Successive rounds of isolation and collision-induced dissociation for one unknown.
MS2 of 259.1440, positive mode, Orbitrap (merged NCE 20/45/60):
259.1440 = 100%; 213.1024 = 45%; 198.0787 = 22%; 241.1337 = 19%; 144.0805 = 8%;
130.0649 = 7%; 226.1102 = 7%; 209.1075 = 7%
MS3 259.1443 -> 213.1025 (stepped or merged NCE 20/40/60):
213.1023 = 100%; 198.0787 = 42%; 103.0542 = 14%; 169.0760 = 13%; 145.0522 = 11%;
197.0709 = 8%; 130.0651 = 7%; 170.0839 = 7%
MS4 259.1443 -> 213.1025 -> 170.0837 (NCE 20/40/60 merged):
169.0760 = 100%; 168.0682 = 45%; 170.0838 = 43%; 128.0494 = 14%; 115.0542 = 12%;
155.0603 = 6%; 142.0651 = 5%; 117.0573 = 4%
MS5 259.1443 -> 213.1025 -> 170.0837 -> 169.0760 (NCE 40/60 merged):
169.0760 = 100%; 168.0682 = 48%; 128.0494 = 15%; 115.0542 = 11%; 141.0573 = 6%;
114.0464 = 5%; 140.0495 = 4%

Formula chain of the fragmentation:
C15H19N2O2+ -(C2H6O)-> C13H13N2O+ -(C2H3O)-> C11H10N2+ -(H)-> C11H9N2+
Q: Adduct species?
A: [M+H]+
Q: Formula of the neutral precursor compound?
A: C15H18N2O2
Q: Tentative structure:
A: COc1cccc2c(N3CCCC(O)C3)nccc12
Q: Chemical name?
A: (3S)-1-(5-methoxyisoquinolin-1-yl)piperidin-3-ol
